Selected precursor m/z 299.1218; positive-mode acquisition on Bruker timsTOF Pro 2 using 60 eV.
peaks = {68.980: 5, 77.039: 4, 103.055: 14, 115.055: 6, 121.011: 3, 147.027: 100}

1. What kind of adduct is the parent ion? [M+H]+
2. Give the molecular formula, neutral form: C17H18N2OS
3. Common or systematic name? 2-{[(1-benzothiophen-3-yl)methyl][(pyridin-3-yl)methyl]amino}ethan-1-ol
4. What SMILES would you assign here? OCCN(Cc1cccnc1)Cc1csc2ccccc12
